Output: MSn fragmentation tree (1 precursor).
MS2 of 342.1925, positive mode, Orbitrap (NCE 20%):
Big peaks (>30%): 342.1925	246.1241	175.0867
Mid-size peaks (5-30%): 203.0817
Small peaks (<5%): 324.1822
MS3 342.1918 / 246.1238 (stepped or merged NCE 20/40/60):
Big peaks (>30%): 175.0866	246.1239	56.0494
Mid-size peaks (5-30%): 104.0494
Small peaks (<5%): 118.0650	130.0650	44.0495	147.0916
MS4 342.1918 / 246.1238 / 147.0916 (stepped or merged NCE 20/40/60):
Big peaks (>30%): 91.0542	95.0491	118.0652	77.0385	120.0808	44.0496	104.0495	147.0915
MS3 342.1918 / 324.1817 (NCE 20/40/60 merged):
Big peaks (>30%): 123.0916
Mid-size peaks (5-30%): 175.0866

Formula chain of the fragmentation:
C18H24N5O2+, minus C5H8N2 gives C13H16N3O2+, minus C4H5NO2 gives C9H11N2+
C18H24N5O2+, minus H2O gives C18H22N5O+
1. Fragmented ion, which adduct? [M+H]+
2. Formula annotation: C18H23N5O2
3. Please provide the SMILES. Cc1cc(C)n(CCNC(=O)CN2CCN(c3ccccc3)C2=O)n1
